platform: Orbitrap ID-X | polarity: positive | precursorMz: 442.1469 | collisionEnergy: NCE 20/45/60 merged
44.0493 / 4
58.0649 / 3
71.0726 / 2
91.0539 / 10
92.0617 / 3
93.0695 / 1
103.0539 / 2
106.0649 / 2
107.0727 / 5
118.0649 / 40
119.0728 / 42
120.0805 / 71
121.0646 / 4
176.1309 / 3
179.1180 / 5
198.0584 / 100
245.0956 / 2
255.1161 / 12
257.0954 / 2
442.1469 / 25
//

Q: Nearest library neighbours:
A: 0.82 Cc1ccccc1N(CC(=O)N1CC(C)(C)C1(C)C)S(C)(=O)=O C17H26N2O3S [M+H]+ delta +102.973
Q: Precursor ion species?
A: [M+H]+
Q: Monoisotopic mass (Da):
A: 441.1392
Q: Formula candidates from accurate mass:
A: C19H27N3O5S2 (+0.9 ppm), C12H28Cl2F2N7O2P (+2.0 ppm), C15H28Cl2F3N3O4 (-2.9 ppm); 113 CHNOPSFCl formulas within 5 ppm
Q: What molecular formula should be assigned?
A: C19H27N3O5S2
Q: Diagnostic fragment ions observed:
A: 91.0539 = benzyl/tropylium
Q: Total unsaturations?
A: 8
Q: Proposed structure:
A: CN(CCOc1ccc(NS(C)(=O)=O)cc1)CCc1ccc(NS(C)(=O)=O)cc1
Q: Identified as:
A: Dofetilide
